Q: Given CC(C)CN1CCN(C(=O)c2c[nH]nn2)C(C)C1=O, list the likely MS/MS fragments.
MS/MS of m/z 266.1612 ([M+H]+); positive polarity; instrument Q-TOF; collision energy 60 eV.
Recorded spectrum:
<pre>
[67.0433, 65] "C4H5N+"
[69.0098, 54]
[70.0292, 83] "C3H4NO+"
[80.0503, 113] "C5H6N+"
[82.0665, 192] "C5H8N+"
[85.0773, 51] "C4H9N2+"
[94.0667, 62] "C6H8N+"
[95.0362, 136] "C3H3N4+"
[95.0620, 62] "C5H7N2+"
[96.0197, 1000] "C3H2N3O+"
[137.0712, 58] "C7H9N2O+"
[139.0611, 85] "C5H7N4O+"
</pre>
